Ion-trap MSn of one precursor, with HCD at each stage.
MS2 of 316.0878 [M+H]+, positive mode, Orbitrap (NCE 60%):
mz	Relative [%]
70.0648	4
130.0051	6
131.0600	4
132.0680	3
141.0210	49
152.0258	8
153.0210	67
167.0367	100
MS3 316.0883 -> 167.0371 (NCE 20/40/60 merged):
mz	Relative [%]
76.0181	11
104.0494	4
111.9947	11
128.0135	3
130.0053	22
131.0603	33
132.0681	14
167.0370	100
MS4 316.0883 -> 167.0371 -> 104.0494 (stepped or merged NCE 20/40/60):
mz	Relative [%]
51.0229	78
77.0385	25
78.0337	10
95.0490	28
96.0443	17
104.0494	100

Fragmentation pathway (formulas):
C13H19ClN3O2S+ -(C5H11NO2S)-> C8H8ClN2+ -(CH2ClN)-> C7H6N+
Q: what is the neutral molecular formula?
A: C13H18ClN3O2S
Q: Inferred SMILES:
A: CN(CC1CN(c2ccc(Cl)cn2)C1)S(=O)(=O)C1CC1
